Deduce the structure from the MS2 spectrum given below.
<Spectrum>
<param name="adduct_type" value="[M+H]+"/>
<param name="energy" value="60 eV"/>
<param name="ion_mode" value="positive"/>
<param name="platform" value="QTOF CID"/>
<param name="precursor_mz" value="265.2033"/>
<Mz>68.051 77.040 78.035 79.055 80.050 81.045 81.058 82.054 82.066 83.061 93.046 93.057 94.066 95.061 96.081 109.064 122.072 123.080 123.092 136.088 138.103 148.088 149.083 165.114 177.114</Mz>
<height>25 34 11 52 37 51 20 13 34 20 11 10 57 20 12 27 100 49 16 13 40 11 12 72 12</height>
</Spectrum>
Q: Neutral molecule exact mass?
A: 264.1950
Q: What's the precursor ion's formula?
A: C14H25N4O+
Q: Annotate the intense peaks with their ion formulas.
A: 165.114 C8H13N4+; 122.072 C6H8N3+; 94.066 C6H8N+
Q: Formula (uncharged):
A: C14H24N4O
Q: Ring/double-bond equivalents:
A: 5
Q: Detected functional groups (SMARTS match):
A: methoxy, aniline nitrogen, piperidine
Q: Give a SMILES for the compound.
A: CCc1nnc(N2CCC(OC)CC2C)nc1CC
